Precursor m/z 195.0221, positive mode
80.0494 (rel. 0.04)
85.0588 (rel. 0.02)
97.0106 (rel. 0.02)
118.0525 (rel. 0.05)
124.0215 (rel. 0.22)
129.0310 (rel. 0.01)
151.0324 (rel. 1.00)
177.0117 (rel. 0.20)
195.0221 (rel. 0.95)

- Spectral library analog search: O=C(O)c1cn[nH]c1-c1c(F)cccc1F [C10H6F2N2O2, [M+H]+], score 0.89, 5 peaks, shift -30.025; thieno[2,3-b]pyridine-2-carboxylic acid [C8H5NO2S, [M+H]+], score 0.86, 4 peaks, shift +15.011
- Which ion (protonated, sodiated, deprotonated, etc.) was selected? [M+H]+
- What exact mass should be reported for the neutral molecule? 194.0150
- Composition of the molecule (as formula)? C8H6N2O2S
- IHD? 7
- Output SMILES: O=C(O)c1ccc(-c2ccn[nH]2)s1
- MS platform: Orbitrap ID-X
- Energy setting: 20% (normalized)
